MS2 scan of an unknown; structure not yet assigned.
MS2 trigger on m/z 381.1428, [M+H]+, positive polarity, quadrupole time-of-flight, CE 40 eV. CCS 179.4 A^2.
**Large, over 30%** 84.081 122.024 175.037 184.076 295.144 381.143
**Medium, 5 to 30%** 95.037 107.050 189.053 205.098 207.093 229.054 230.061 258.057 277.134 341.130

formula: C19H19F3N2O3
smiles: CC1(Cc2ccc(OC(F)(F)F)cc2)CCCN1C(=O)c1cc[nH]c(=O)c1
